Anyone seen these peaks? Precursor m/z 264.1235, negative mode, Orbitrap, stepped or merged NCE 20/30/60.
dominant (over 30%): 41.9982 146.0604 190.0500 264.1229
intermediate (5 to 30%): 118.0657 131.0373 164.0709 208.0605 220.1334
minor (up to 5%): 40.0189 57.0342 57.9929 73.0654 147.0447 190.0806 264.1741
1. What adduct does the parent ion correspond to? [M-H]-
2. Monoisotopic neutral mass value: 265.1314
3. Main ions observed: 208.0605 C10H10NO4-, 190.0500 C10H8NO3-, 164.0709 C9H10NO2-, 146.0604 C9H8NO-, 41.9982 CNO-
4. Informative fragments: 41.9982 = cyanate
5. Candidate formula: C14H19NO4
6. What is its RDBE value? 6
7. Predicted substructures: carboxylic acid, carbamate, benzene ring
8. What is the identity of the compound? (S)-3-(1-TERT-BUTOXYCARBONYLAMINO-ETHYL)-BENZOIC ACID
9. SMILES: OC(=O)c1cccc(C(C)NC(=O)OC(C)(C)C)c1
